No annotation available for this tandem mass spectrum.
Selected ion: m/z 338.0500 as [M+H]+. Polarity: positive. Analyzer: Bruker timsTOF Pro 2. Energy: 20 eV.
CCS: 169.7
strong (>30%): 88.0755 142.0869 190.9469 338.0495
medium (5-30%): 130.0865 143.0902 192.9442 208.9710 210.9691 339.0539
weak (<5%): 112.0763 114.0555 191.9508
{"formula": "C14H16BrN3O2", "groups": "amide; aniline nitrogen; nitrile; benzene ring; morpholine; aryl bromide", "smiles": "N#Cc1cc(Br)ccc1NCCC(=O)N1CCOCC1", "name": "5-bromo-2-{[3-(morpholin-4-yl)-3-oxopropyl]amino}benzonitrile"}
